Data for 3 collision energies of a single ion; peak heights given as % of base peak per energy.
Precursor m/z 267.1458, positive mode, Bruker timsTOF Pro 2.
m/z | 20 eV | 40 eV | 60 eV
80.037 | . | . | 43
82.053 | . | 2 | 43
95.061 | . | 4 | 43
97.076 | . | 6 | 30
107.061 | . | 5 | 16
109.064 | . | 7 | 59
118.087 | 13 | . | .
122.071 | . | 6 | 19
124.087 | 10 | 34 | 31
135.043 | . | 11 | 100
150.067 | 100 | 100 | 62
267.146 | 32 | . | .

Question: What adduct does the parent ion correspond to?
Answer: [M+H]+
Question: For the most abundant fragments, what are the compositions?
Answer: 150.067 C7H8N3O+, 124.087 C6H10N3+, 122.071 C6H8N3+, 118.087 C5H12NO2+, 107.061 C6H7N2+, 97.076 C5H9N2+, 95.061 C5H7N2+, 82.053 C4H6N2+
Question: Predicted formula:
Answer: C12H18N4O3
Question: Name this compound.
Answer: 1-(2-ethylpyrimidin-5-yl)-3-[3-(hydroxymethyl)oxolan-3-yl]urea
Question: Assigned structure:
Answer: CCc1ncc(NC(=O)NC2(CO)CCOC2)cn1
